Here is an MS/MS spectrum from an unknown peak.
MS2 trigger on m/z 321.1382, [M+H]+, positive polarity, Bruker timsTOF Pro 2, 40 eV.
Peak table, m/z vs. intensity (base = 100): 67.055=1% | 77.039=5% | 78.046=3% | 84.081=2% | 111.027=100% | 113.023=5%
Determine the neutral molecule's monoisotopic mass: 320.1307. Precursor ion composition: C15H21N4O2S+. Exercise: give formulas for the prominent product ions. 113.023 C3H3N3O2+, 111.027 C6H7S+, 77.039 C6H5+. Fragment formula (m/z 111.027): C6H7S+. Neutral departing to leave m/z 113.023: C12H18NS. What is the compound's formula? C15H20N4O2S. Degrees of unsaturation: 8. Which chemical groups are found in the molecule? ester; methoxy; tertiary amine; piperidine; thiophene. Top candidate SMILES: COC(=O)c1cn(C2CCN(Cc3ccc(C)s3)CC2)nn1.
